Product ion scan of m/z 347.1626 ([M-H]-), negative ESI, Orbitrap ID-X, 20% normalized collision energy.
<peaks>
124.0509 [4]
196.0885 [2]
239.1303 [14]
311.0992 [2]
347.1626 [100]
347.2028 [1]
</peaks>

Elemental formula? C16H21FN6O2. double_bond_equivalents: 9. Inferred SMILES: CC(C)c1nc(N2CCN(C(=O)Cn3cccn3)CC2)[nH]c(=O)c1F.
